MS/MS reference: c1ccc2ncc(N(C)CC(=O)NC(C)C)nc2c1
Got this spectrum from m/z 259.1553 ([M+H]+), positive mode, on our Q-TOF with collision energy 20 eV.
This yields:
m/z|I
172.0872|100
174.1017|4
200.0821|98
259.1556|41
